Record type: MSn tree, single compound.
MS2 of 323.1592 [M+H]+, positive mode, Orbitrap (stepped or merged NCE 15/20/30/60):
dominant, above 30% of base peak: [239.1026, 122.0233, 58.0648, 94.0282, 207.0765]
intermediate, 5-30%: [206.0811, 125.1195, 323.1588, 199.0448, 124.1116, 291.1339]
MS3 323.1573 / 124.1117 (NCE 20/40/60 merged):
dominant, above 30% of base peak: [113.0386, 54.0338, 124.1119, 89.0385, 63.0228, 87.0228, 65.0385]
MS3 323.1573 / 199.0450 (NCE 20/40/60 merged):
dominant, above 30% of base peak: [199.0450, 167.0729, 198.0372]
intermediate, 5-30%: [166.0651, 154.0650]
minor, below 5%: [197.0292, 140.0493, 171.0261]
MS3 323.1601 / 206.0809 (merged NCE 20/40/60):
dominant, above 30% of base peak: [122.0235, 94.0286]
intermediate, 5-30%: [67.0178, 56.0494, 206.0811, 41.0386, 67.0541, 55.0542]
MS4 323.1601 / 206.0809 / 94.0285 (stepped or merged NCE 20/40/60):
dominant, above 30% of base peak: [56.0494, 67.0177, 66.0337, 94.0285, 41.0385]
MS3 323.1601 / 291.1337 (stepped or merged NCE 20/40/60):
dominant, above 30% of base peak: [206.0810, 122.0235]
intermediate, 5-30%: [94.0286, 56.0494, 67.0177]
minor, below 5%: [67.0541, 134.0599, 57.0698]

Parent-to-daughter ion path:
C16H23N2O5+, minus C5H11NO2 gives C11H12NO3+, minus C6H8O2 gives C5H4NO+
C16H23N2O5+, minus CH4O gives C15H19N2O4+
Question: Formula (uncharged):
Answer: C16H22N2O5
Question: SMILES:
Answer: COC(=O)CCCNC(=O)c1ccnc(OC2CCOCC2)c1
